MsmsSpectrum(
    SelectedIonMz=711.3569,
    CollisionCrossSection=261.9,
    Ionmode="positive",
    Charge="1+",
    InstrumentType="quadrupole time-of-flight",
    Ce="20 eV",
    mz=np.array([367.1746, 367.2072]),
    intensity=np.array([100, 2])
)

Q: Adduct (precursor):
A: [2M+Na]+
Q: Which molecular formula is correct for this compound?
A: C18H24N4O3
Q: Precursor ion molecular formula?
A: C36H48N8NaO6+
Q: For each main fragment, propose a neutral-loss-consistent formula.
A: 367.1746 C18H24N4NaO3+
Q: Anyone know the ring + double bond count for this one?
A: 9
